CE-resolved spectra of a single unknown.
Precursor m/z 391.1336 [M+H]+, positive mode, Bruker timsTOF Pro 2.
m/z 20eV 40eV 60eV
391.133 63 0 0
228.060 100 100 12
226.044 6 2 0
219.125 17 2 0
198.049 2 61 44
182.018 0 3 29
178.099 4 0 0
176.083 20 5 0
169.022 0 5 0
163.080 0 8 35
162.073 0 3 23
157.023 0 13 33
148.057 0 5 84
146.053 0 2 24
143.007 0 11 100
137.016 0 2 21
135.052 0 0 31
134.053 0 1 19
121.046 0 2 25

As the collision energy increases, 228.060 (C11H12ClFNO+) gives way to 143.007 (C7H5ClF+) as the dominant ion.
Elemental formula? C19H20ClFN4O2. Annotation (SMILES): Cc1c(-c2cc(CN3CCOC(c4ccc(F)c(Cl)c4)C3)on2)cnn1C.
